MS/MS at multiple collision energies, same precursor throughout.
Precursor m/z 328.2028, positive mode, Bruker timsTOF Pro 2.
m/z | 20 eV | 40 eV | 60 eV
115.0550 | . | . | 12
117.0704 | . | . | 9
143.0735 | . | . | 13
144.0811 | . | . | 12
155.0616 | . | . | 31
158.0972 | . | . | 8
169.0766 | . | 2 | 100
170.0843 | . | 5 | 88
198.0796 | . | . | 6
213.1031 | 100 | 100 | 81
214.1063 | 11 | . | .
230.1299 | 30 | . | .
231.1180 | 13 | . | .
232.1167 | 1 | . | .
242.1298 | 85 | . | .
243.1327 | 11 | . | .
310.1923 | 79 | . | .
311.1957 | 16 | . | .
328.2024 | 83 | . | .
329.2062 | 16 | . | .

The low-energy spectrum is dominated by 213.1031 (C13H13N2O+), the high-energy spectrum by 169.0766 (C11H9N2+).
1. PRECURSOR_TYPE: [M+H]+
2. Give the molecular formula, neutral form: C19H25N3O2
3. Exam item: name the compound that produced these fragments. 1-[1-(3,5-dimethylphenyl)-5-methyl-1H-pyrazole-3-carbonyl]-4-methylpiperidin-4-ol
4. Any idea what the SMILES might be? Cc1cc(C)cc(-n2nc(C(=O)N3CCC(C)(O)CC3)cc2C)c1
